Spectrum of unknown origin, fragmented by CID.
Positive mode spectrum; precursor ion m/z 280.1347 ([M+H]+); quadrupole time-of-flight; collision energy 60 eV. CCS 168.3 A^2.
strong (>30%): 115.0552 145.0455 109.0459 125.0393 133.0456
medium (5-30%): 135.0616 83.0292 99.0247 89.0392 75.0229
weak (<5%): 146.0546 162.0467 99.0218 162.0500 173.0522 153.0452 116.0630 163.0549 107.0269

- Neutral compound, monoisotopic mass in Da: 279.1271
- Annotated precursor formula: C15H19FNO3+
- Assign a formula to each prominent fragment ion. 145.0455 C10H6F+; 133.0456 C9H6F+; 109.0459 C7H6F+
- Annotate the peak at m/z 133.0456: C9H6F+
- Which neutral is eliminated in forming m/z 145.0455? C5H13NO3
- Structurally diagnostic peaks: 109.0459 = fluorobenzyl
- Which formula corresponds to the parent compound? C15H18FNO3
- Rings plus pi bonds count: 7
- Contained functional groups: amide, benzene ring, aryl fluoride
- SMILES: Fc1cccc(C2CC2C(=O)NCC2COCCO2)c1
